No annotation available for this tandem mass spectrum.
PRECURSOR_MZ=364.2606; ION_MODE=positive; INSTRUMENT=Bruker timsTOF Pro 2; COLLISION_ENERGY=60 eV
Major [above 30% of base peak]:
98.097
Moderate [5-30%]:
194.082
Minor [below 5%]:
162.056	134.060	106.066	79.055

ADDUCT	[M+H]+
FORMULA	C20H33N3O3
GROUPS	ester, amide, methoxy, tertiary amine, piperidine
SMILES	COC(=O)c1c(CC)[nH]c(C(=O)N2CCC(CN(C)C(C)C)CC2)c1C
